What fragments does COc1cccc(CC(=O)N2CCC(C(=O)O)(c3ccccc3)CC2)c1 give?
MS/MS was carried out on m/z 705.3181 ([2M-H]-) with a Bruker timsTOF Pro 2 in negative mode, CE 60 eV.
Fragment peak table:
121.066 0.28 [C8H9O-]; 147.044 0.17 [C9H7O2-]; 158.097 0.04 [C11H12N-]; 162.092 0.24 [C10H12NO-]; 178.087 0.06 [C10H12NO2-]; 190.086 0.04 [C11H12NO2-]; 308.166 1.00 [C20H22NO2-]
Ion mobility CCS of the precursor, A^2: 265.8
